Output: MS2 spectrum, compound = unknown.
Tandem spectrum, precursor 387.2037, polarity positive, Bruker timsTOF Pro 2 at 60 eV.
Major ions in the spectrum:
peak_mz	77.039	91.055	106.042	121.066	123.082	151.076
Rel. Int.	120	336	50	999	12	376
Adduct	[M+H]+
Formula	C20H26N4O4
Smiles	COc1ccc(CN(CCO)Cc2nc(N)c3c(C)c(C)oc3n2)c(OC)c1
